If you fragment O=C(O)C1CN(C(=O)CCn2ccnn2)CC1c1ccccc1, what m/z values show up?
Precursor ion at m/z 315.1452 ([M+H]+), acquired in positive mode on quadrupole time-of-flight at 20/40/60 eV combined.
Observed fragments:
- S, > 30 %: 129.070 [C10H9+] / 246.113 [C14H16NO3+]
- M, 5–30 %: 91.055 [C7H7+] / 115.055 [C9H7+] / 117.070 [C9H9+] / 127.055 [C10H7+] / 128.062 [C10H8+] / 144.081 [C10H10N+] / 145.065 [C10H9O+] / 157.065 [C11H9O+] / 172.076 [C11H10NO+] / 287.140 / 315.146 [C16H19N4O3+]
- W, ≤ 5 %: 131.086 [C10H11+] / 218.082 [C12H12NO3+] / 218.118 [C13H16NO2+]
